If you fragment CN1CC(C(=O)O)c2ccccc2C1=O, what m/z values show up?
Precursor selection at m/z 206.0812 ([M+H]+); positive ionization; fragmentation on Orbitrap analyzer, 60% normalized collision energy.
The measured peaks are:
peaks <- data.frame(MZ = c(160.0757, 145.0522, 119.0490, 109.0646, 107.0490, 105.0696, 103.0540, 95.0489, 91.0540, 89.0383, 79.0539, 44.0493, 42.0337),
  y = c(67, 7, 10, 3, 3, 2, 13, 3, 18, 8, 18, 100, 3),
  ann = c("C10H10NO+", "C9H7NO+", "C8H7O+", "C7H9O+", "C7H7O+", "C8H9+", "C8H7+", NA, "C7H7+", "C7H5+", "C6H7+", "C2H6N+", "C2H4N+"))
